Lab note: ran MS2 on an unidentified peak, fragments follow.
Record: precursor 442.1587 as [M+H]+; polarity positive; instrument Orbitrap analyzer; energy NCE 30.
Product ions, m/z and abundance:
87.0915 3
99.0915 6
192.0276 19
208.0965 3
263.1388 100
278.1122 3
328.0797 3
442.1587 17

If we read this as [M+H]+, the neutral should be 442.1587 - 1.0073 = 441.1514 Da.
We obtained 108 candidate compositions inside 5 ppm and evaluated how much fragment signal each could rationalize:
C13H22F3N9O3S -0.9 ppm, 100%
C18H19N9O5 +1.2 ppm, 100%
C15H20FN9O6 -1.4 ppm, 100%
C23H24FN3O3S -1.9 ppm, 100%
Product-ion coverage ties C23H24FN3O3S with C18H19N9O5; formula assigned as C23H24FN3O3S (-1.9 ppm, RDBE 13).
Key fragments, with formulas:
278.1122 C14H17FN3S+, loss of C9H8O3
263.1388 C14H19N2O3+, loss of C9H6FNS
192.0276 C10H7FNS+, loss of C13H18N2O3
99.0915 C5H11N2+, loss of C18H14FNO3S
87.0915 C4H11N2+, loss of C19H14FNO3S
Likely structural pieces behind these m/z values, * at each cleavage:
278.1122 *N1CCN(Cc2nc(-c3ccc(F)cc3)cs2)CC1
263.1388 *CN1CCN(C(=O)COc2ccccc2OC)CC1
192.0276 *Cc1nc(-c2ccc(F)cc2)cs1
99.0915 *CN1CCN(*)CC1
Verdict: COc1ccccc1OCC(=O)N1CCN(Cc2nc(-c3ccc(F)cc3)cs2)CC1 (formula C23H24FN3O3S).
